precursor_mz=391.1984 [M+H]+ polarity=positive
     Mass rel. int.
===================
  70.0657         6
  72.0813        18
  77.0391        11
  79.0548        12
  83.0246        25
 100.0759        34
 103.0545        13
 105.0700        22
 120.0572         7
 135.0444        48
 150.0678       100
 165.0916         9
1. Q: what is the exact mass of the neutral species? 390.1903
2. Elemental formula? C19H26N4O5
3. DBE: 9
4. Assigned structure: C(=O)(NCCc1cc(OC)ccc1OC)N1CC(C)OC(c2nc(C)no2)C1
5. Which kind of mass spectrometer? Bruker timsTOF Pro 2
6. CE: 60 eV
7. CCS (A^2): 183.8
